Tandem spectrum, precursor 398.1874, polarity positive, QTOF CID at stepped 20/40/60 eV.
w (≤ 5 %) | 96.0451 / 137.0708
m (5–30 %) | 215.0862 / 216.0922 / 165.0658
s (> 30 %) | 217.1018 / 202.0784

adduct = [M+H]+
formula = C25H23N3O2
smiles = C(C(=O)NC(c1ccccc1)c1cccc2ccccc12)c1c(C)nc(C)[nH]c1=O
